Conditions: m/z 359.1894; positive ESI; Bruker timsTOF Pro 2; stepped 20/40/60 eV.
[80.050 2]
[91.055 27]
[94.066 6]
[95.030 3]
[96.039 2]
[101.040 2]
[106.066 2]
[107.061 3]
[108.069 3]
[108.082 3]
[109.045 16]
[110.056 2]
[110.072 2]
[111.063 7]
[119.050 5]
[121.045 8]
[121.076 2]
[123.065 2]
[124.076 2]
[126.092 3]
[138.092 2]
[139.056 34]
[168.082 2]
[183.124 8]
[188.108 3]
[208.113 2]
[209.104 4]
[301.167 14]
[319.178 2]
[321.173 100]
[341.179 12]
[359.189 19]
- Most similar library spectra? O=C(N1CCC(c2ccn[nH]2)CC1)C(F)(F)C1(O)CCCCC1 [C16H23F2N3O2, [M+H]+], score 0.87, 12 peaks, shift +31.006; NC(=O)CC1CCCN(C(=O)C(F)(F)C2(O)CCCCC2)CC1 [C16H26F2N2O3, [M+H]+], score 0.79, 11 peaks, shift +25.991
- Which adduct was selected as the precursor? [M+H]+
- Predicted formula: C16H24F2N4O3
- Does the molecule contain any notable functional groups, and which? amide; alcohol; methoxy; pyrrolidine
- Proposed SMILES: COC1CN(C(=O)C(F)(F)C2(O)CCCCC2)CC1c1cn(C)nn1
